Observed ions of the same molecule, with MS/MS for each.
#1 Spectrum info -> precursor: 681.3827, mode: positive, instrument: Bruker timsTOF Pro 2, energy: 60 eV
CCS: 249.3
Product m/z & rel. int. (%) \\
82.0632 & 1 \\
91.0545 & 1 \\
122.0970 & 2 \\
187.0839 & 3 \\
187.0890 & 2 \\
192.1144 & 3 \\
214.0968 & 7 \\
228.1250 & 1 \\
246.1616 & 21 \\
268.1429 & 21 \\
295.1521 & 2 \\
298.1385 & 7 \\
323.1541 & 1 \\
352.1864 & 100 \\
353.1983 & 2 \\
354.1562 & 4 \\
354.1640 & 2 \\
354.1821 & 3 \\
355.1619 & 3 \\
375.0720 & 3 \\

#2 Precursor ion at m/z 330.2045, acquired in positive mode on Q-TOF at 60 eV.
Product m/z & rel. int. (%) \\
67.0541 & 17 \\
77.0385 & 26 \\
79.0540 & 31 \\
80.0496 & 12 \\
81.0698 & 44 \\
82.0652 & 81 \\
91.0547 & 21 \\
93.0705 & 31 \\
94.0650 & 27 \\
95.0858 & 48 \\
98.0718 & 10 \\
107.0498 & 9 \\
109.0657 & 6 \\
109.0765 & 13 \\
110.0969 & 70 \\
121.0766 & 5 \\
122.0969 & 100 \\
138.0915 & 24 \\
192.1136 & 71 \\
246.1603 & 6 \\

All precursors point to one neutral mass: 329.1967 from 681.3827 as [2M+Na]+, 329.1972 from 330.2045 as [M+H]+.
1. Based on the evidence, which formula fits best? C16H23N7O
2. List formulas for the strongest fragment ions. from the [M+H]+ precursor, 192.1136 C10H14N3O+; 122.0969 C8H12N+; 110.0969 C7H12N+; 95.0858 C7H11+; 81.0698 C6H9+
3. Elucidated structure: Cn1nnnc1CN1CC2CCCC2(c2nc(CC3CC3)no2)C1
